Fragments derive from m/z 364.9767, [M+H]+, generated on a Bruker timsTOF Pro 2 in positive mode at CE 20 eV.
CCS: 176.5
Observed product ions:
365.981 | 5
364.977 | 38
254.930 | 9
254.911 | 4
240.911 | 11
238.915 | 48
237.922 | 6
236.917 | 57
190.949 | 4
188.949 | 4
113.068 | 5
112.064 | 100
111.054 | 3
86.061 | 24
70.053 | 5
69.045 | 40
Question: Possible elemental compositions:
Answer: C7H13Cl2F2O8P (+0.3 ppm), C12H10Cl2N2O5S (+1.9 ppm), C14H7Cl2N4O2P (+2.9 ppm), C7H9F5O7S2 (-4.3 ppm), C17H2F5O2P (-5.0 ppm); 143 CHNOPSFCl formulas within 10 ppm
Question: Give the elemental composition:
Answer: C12H10Cl2N2O5S
Question: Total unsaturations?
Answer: 8
Question: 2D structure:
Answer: Clc1c(Cl)cc(C(=O)O)cc1S(=O)(=O)Nc1c(C)noc1C
